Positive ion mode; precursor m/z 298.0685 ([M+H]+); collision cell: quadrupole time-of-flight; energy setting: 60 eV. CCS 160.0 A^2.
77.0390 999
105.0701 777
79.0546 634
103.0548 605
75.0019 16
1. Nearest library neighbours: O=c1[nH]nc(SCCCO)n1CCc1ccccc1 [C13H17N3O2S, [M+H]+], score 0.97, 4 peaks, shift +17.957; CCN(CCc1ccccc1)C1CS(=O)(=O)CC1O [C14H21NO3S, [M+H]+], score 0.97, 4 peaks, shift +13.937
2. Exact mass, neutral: 297.0606
3. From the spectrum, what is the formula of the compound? C12H15N3O2S2
4. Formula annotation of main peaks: 105.0701 C8H9+; 79.0546 C6H7+; 77.0390 C6H5+
5. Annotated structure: CCc1nnc(NS(=O)(=O)CCc2ccccc2)s1
6. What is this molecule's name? N-(5-ethyl-1,3,4-thiadiazol-2-yl)-2-phenylethane-1-sulfonamide
